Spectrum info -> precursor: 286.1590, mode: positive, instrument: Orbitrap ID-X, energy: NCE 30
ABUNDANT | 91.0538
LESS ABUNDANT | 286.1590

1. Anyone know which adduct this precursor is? [M+H-H2O]+
2. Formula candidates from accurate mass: C21H21NO (-0.1 ppm), C13H23ClFN5 (-1.0 ppm), C13H25N3O3S (+2.1 ppm); 10 CHNOPSFCl formulas within 5 ppm
3. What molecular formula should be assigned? C21H21NO
4. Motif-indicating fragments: 91.0538 = benzyl/tropylium
5. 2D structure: c1(C(O)C(NCc2ccccc2)c2ccccc2)ccccc1
